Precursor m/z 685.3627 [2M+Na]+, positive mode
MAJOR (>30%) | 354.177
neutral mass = 331.1871
formula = C16H24F3N3O
fragments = 354.177 C16H24F3N3NaO+
instrument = Bruker timsTOF Pro 2
collision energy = 40 eV
ccs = 258.0
